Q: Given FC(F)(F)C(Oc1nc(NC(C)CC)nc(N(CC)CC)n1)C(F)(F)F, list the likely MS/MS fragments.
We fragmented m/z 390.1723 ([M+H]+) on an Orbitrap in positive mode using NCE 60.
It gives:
**+++ (above 30% of base peak)** 68.0239 96.0552 99.0912 124.0864 236.0248 278.0468 306.0779 334.1091
